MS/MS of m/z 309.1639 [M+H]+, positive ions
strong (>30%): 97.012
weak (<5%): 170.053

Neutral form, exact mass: 308.1558. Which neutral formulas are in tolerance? C13H25FN2O3S (-1.2 ppm), C16H24N2O2S (+2.5 ppm), C18H22F2O2 (-7.0 ppm); 27 CHNOPSFCl formulas within 10 ppm. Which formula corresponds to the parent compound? C16H24N2O2S. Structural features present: amide, thiophene. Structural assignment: CC(C)(C)CC(=O)NCC(=O)N(Cc1ccsc1)C1CC1. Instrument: Bruker timsTOF Pro 2. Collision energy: 60 eV. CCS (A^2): 176.3.
